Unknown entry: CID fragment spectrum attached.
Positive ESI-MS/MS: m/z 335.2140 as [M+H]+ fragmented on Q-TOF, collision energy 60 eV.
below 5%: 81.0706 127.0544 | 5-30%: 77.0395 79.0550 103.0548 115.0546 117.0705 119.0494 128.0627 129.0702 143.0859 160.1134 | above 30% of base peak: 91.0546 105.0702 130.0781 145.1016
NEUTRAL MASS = 334.2057
FORMULA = C19H27FN2O2
SMILES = C1CCC(c2ccc(C)cc2)N1C(=O)NCC1(CF)CCOCC1
